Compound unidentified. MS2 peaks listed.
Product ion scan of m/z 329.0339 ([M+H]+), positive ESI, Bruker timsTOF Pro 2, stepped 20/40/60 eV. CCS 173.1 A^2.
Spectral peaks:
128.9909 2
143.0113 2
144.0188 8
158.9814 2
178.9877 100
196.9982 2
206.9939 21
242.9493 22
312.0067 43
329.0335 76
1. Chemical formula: C11H12ClF3N2O2S
2. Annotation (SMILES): NC1CCN(S(=O)(=O)c2ccc(Cl)c(C(F)(F)F)c2)C1
